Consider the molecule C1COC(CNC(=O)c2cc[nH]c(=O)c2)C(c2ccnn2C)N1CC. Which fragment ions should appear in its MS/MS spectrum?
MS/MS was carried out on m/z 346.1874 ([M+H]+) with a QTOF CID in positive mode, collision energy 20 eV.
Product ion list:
0-5%: 83.061 [C4H7N2+]; 109.076 [C6H9N2+]; 114.092 [C6H12NO+]; 121.076 [C7H9N2+]; 151.050 [C7H7N2O2+]; 151.088 [C8H11N2O+]; 163.087 [C9H11N2O+]; 264.134 [C13H18N3O3+]. 5-30%: 72.081 [C4H10N+]; 100.076 [C5H10NO+]; 125.071 [C6H9N2O+]; 135.092 [C8H11N2+]; 259.118 [C13H15N4O2+]. 30-100%: 126.092 [C7H12NO+]; 196.145 [C10H18N3O+]; 208.145 [C11H18N3O+]; 250.119 [C12H16N3O3+]; 275.114 [C13H15N4O3+]; 301.130 [C15H17N4O3+]; 346.188 [C17H24N5O3+].
